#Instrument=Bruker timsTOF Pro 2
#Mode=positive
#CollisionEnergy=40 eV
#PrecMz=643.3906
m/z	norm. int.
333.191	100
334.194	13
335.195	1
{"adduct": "[2M+Na]+", "formula": "C15H26N4O3"}
